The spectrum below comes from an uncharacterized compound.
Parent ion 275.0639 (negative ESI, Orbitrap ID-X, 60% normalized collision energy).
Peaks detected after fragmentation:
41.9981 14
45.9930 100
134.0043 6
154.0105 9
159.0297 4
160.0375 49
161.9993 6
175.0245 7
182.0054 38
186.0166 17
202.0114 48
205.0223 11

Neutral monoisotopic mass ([M-H]-): 275.0639 + 1.0073 = 276.0712 Da
Tolerance 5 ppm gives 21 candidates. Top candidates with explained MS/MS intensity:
C8H12N4O7 +2.1 ppm, 81%
C6H14F2N4O4S +2.9 ppm, 66%
C11H11F3N2O3 -3.6 ppm, 98%
Best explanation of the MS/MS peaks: C11H11F3N2O3 (-3.6 ppm, RDBE 6).
Annotated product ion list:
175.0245 C7H4F3NO-, loss of C4H6NO2
160.0375 C7H5F3N-, loss of C4H5NO3
154.0105 C7H2F2NO-, loss of C4H8FNO2
45.9930 NO2-, loss of C11H10F3NO
41.9981 CNO-, loss of C10H10F3NO2; cyanate
Which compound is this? flutamide, C11H11F3N2O3, SMILES CC(C)C(=O)Nc1ccc([N+](=O)[O-])c(C(F)(F)F)c1.
What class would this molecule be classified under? Trifluoromethylbenzenes
